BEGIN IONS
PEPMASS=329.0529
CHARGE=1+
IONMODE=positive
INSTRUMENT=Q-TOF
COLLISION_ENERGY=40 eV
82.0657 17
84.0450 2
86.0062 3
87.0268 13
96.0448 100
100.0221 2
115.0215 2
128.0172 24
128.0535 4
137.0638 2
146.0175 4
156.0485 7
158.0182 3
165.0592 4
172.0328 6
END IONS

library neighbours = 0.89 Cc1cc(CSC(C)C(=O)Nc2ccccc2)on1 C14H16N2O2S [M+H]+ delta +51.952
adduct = [M+H]+
candidate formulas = C17H7F3N2O2 (-1.0 ppm), C14H14ClFN2O2S (+2.3 ppm), C9H15Cl2FN6S (+5.0 ppm), C14H9ClN6O2 (-5.9 ppm); 106 CHNOPSFCl formulas within 10 ppm
formula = C14H14ClFN2O2S
fragments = 172.0328 C8H8ClFN+; 96.0448 C5H6NO+; 87.0268 C4H7S+
smiles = Cc1cc(CSC(C)C(=O)Nc2ccc(F)cc2Cl)on1
